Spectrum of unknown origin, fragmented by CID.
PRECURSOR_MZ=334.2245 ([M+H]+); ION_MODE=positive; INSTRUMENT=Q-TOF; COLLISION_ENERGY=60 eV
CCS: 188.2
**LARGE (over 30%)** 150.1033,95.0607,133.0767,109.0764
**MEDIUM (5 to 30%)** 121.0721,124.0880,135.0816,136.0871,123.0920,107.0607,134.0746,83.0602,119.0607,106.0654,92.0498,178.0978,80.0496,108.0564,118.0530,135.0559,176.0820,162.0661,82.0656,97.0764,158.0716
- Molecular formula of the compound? C17H27N5O2
- Predicted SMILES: CN1C(=O)CCC(NC(=O)NC2CCCCC2)C1c1ccnn1C
